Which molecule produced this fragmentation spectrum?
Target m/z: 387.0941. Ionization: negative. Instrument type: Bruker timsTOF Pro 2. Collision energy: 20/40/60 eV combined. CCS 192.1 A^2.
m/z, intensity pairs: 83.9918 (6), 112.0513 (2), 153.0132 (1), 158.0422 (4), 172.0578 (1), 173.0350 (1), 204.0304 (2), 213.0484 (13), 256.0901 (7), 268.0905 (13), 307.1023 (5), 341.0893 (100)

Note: [M+HCOO]- assumed; M = 387.0941 - 44.9982 = 342.0959 Da.
88 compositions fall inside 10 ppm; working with C14H16F2N4O2S (-0.9 ppm; RDBE 8).
Product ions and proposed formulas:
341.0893 C14H15F2N4O2S-, loss of formic acid from the adduct (CH2O2)
256.0901 C11H12F2N3O2-, loss of C4H5NO2S
213.0484 C9H7F2N2O2-, loss of C6H10N2O2S
158.0422 C7H6F2NO-, loss of C8H11N3O3S
83.9918 C3H2NS-, loss of C12H15F2N3O4
Fragmentation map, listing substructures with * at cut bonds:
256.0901 *C(C)NC(=O)NCc1ccnc(OCC(F)F)c1
213.0484 *C(=O)NCc1ccnc(OCC(F)F)c1
158.0422 *c1ccnc(OCC(F)F)c1
83.9918 *c1nccs1
Our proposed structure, CC(NC(=O)NCc1ccnc(OCC(F)F)c1)c1nccs1, matches the formula C14H16F2N4O2S.
